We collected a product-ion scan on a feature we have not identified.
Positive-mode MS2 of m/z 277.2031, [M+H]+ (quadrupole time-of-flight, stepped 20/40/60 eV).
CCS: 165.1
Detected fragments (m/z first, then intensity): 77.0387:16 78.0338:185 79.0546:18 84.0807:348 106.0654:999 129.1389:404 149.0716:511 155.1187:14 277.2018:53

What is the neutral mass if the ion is [M+H]+? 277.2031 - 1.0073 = 276.1958 Da.
We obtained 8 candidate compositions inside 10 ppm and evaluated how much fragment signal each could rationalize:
C12H25FN4O2 -1.2 ppm, 31%
C15H24N4O +2.9 ppm, 100%
C13H29N2O2P -3.0 ppm, 31%
C8H21FN10 +8.5 ppm, 31%
Fragment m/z 155.1187 (C8H15N2O+) is derivable from C15H24N4O only; C8H21FN10 lacks the atoms for it.
Result: C15H24N4O explains the most MS/MS signal at +2.9 ppm, RDBE 6.
Interpreting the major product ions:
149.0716 C8H9N2O+, loss of C7H16N2
129.1389 C7H17N2+, loss of C8H8N2O
106.0654 C7H8N+, loss of C8H17N3O
84.0807 C5H10N+, loss of C10H15N3O; tetrahydropyridinium (piperidine type)
78.0338 C5H4N+, loss of C10H21N3O
Annotated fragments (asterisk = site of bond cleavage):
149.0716 *C(=O)NC(C)c1ccccn1
129.1389 *N1CCCC(N(C)C)C1
106.0654 *C(C)c1ccccn1
78.0338 *c1ccccn1
Formula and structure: C15H24N4O; CC(NC(=O)N1CCCC(N(C)C)C1)c1ccccn1
